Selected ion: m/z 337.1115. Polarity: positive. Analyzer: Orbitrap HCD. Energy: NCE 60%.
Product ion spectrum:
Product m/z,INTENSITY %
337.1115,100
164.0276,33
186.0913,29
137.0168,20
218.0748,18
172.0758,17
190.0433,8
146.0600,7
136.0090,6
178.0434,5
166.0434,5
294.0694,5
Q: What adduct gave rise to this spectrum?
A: [M+H]+
Q: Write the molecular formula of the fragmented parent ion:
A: C18H17N4OS+
Q: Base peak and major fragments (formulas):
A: 218.0748 C11H12N3S+; 186.0913 C12H12NO+; 172.0758 C11H10NO+; 164.0276 C7H6N3S+; 137.0168 C6H5N2S+
Q: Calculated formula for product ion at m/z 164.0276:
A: C7H6N3S+
Q: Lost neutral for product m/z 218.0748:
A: C7H5NO
Q: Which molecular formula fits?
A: C18H16N4OS
Q: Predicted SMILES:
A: c1ccc2oc(C3CCCN(c4nc5cnccc5s4)C3)nc2c1
